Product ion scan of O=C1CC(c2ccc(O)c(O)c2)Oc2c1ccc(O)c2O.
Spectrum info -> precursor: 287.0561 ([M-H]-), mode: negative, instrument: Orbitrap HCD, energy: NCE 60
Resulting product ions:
+++, above 30% of base peak: 135.044
++, 5-30%: 107.013 / 123.008
+, below 5%: 95.013 / 134.037 / 151.003
